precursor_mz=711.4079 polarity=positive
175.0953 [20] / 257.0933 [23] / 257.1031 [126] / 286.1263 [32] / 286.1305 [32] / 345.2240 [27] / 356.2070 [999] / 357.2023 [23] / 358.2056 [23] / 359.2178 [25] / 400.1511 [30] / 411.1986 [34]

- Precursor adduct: [2M+H]+
- Neutral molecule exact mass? 355.2008
- Molecular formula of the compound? C19H25N5O2
- Sum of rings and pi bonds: 10
- What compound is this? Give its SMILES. CCC(CC)N1CC(C(=O)Nc2cnn(Cc3ccccn3)c2)CC1=O
- MS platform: Bruker timsTOF Pro 2
- CE: 40 eV
- Collision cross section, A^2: 266.4
